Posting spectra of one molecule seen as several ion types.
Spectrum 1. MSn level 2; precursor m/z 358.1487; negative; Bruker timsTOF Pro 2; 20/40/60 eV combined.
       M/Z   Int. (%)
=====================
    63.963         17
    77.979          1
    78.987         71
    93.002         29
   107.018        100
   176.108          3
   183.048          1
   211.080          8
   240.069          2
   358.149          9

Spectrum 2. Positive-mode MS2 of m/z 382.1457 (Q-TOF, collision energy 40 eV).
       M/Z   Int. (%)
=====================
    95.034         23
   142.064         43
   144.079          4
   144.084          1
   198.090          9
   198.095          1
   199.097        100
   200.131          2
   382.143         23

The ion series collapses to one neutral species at 359.1560 from 358.1487 as [M-H]-; 359.1565 from 382.1457 as [M+Na]+.
- Which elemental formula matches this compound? C20H25NO3S
- What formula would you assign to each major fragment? from the [M-H]- precursor, 211.080 C11H15O2S-, 107.018 C3H7O2S-, 93.002 C2H5O2S-, 78.987 CH3O2S-, 63.963 O2S-
- Resolved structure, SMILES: CC(NC(=O)C(C)S(=O)(=O)CCCc1ccccc1)c1ccccc1
